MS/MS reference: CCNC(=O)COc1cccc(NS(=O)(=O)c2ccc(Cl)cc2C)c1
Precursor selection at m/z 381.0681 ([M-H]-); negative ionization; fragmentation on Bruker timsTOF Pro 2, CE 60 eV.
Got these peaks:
78.0356 = 12 C5H4N- | 107.0373 = 10 | 108.0457 = 11 C6H6NO- | 125.0166 = 100 C7H6Cl- | 135.0929 = 14 C8H11N2- | 142.9725 = 24 C6H4ClS- | 149.0161 = 6 | 153.0603 = 7 | 163.0317 = 10 | 170.9682 = 47 C7H4ClOS- | 177.0119 = 6 | 180.0451 = 19 | 188.9779 = 32 C7H6ClO2S- | 194.0598 = 25 | 195.0684 = 39 | 216.0229 = 16 | 230.0364 = 25 | 244.0178 = 15 | 260.9800 = 5 C13H6ClO2S- | 275.9887 = 7 C13H7ClNO2S-
Ion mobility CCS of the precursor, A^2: 184.6
